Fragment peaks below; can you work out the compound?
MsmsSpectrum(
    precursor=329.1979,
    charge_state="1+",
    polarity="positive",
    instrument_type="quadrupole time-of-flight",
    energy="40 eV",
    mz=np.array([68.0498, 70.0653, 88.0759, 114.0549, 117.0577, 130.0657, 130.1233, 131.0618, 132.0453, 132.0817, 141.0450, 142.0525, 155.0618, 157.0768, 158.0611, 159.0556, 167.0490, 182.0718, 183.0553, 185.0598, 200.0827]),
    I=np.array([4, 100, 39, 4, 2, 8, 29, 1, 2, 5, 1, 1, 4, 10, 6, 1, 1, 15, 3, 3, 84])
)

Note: [M+H]+ assumed; M = 329.1979 - 1.0073 = 328.1906 Da.
Mass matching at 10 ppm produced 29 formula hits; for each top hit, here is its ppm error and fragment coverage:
C9H26FN8O2P +1.8 ppm, 92%
C18H24N4O2 +2.1 ppm, 100%
C10H28N6O4S +4.1 ppm, 86%
Scoring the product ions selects C18H24N4O2 (mass error +2.1 ppm, RDBE 9).
Interpreting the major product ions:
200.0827 C11H10N3O+, loss of C7H15NO
182.0718 C11H8N3+, loss of C7H17NO2
130.1233 C7H16NO+, loss of C11H9N3O
88.0759 C4H10NO+, loss of C14H15N3O
70.0653 C4H8N+, loss of C14H17N3O2; pyrrolinium (proline/pyrrolidine immonium)
Substructures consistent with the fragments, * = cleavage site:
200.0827 *C(=O)Nc1nn(C)cc1-c1ccccc1
130.1233 *N1CCC(OC(C)C)C1
88.0759 *OC1CCN(*)C1
70.0653 *C1CCN(*)C1
Pretty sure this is (3R)-N-(1-methyl-4-phenyl-1H-pyrazol-3-yl)-3-(propan-2-yloxy)pyrrolidine-1-carboxamide, C18H24N4O2, SMILES CC(C)OC1CCN(C(=O)Nc2nn(C)cc2-c2ccccc2)C1.
